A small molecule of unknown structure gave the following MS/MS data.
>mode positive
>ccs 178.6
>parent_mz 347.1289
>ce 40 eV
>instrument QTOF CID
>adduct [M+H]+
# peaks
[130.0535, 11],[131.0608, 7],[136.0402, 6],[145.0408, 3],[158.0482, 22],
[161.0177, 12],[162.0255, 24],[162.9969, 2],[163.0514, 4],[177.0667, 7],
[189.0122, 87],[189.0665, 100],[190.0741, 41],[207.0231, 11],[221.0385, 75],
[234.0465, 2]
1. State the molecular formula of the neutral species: C15H18N6O2S
2. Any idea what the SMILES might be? COC(=O)c1cccn2cc(CSc3nnnn3C(C)(C)C)nc12
